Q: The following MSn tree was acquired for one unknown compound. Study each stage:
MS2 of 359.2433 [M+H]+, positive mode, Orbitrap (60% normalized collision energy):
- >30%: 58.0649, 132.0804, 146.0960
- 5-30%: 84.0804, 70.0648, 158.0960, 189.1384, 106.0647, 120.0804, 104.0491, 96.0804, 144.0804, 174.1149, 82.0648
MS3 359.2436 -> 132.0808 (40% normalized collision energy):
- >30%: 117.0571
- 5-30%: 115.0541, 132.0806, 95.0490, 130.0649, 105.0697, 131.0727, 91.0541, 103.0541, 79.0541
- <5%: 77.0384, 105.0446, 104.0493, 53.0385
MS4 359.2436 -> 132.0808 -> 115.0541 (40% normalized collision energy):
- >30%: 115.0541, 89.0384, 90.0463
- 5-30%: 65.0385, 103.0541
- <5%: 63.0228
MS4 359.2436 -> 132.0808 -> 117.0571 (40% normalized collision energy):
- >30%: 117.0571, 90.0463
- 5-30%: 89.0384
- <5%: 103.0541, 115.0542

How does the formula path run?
C20H31N4O2+ -(C11H21N3O2)-> C9H10N+ -(H3N)-> C9H7+
C20H31N4O2+ -(C11H21N3O2)-> C9H10N+ -(CH3)-> C8H7N+
Formula: C20H30N4O2
Smiles: CC(=O)NC1CCCN(C(=O)CN2CCCN(c3ccccc3)CC2)C1
